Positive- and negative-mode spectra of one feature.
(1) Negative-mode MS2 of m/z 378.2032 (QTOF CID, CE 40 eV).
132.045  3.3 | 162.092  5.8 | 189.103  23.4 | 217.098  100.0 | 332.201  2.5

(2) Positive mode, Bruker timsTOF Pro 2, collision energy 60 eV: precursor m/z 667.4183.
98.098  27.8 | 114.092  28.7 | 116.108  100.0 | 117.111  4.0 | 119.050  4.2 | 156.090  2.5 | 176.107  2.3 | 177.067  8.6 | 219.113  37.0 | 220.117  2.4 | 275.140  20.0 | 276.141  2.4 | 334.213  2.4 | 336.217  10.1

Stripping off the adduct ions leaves 333.2050 from 378.2032 as [M+HCOO]-, 333.2055 from 667.4183 as [2M+H]+.
Elemental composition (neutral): C18H27N3O3. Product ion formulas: from the [2M+H]+ precursor, 275.140 C15H19N2O3+, 219.113 C12H15N2O2+, 116.108 C6H14NO+, 114.092 C6H12NO+, 98.098 C6H12N+. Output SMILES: C1C(C)OC(C)CN1C(=O)NCc1cccc(C(=O)NC(C)C)c1. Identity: 2,6-dimethyl-N-({3-[(propan-2-yl)carbamoyl]phenyl}methyl)morpholine-4-carboxamide.
